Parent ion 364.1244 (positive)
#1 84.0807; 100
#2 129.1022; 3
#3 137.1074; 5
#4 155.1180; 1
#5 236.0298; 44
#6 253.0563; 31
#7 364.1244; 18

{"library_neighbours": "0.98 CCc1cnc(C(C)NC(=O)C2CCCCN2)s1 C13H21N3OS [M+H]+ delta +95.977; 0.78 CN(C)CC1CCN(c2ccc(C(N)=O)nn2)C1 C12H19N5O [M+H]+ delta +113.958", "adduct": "[M+H]+", "neutral_mass": "363.1172", "candidate_formulas": "C18H22ClN3OS (-0.2 ppm), C13H25ClF2NO4P (-1.8 ppm), C12H26FNO6S2 (-3.9 ppm), C10H20F3N5O4S (-4.6 ppm); 44 CHNOPSFCl formulas within 5 ppm", "formula": "C18H22ClN3OS", "diagnostic_ions": "84.0807 = tetrahydropyridinium (piperidine type)", "smiles": "Cc1sc(C(C)NC(=O)C2CCCCN2)nc1-c1ccc(Cl)cc1", "instrument": "Orbitrap ID-X", "collision_energy": "20% (normalized)"}
